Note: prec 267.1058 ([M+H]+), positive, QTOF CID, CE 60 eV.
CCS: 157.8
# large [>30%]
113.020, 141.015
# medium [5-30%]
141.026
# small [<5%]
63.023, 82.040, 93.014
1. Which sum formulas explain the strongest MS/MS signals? 141.015 C7H3F2O+, 113.020 C6H3F2+
2. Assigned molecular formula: C12H12F2N4O
3. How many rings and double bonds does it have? 8
4. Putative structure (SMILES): CCn1cnnc1CNC(=O)c1cc(F)ccc1F
